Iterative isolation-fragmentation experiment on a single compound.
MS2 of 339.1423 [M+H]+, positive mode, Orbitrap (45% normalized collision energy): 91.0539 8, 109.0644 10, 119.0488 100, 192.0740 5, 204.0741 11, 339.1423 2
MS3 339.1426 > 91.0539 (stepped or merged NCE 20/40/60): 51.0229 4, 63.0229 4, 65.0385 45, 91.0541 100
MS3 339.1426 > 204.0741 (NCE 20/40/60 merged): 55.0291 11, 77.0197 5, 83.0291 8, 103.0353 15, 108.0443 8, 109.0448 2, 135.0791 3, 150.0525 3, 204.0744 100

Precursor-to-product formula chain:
C16H18F3N4O+ -(C9H11F3N4O)-> C7H7+
C16H18F3N4O+ -(C8H9NO)-> C8H9F3N3+
Formula: C16H17F3N4O
Molecular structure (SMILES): Cc1cccc(C(=O)NCc2nnc3n2CCC(C(F)(F)F)C3)c1
Q: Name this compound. 3-methyl-N-{[7-(trifluoromethyl)-5H,6H,7H,8H-[1,2,4]triazolo[4,3-a]pyridin-3-yl]methyl}benzamide
